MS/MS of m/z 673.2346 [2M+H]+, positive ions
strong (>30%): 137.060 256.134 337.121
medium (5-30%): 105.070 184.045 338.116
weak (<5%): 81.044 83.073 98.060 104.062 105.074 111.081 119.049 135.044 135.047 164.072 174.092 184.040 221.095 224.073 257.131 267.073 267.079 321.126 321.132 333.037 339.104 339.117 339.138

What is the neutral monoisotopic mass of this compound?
336.1144
Q: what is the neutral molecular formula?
C16H20N2O4S
Write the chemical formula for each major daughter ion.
337.121 C16H21N2O4S+, 256.134 C16H18NO2+, 137.060 C8H9O2+, 111.081 C7H11O+, 105.070 C8H9+
Anyone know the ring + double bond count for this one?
8
Structure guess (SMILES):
O=C(NCc1ccc(CS(N)(=O)=O)cc1)c1c(C)oc(C)c1C
What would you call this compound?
2,4,5-trimethyl-N-{[4-(sulfamoylmethyl)phenyl]methyl}furan-3-carboxamide
Which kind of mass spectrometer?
Bruker timsTOF Pro 2
CE:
stepped 20/40/60 eV
Collision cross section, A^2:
247.7
